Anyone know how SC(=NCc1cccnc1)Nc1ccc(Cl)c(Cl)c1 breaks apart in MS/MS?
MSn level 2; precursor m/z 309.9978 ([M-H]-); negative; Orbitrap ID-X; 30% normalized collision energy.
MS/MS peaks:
103.029 | 40
149.017 | 448
159.972 | 1000
276.009 | 103
